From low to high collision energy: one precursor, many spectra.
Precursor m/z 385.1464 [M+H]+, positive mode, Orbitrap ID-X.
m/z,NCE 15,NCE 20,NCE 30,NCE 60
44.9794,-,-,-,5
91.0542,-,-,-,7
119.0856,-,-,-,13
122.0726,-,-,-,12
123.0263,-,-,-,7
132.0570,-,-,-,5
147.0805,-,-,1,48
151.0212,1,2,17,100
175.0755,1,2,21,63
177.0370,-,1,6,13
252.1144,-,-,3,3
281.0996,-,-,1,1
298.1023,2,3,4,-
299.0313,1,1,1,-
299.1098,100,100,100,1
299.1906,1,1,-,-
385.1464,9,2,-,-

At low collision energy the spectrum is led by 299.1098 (C18H19O2S+); at high energy, 151.0212 (C8H7OS+) takes over.
{"formula": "C22H24O4S", "name": "Elafibranor", "smiles": "CSc1ccc(C(=O)C=Cc2cc(C)c(OC(C)(C)C(=O)O)c(C)c2)cc1"}
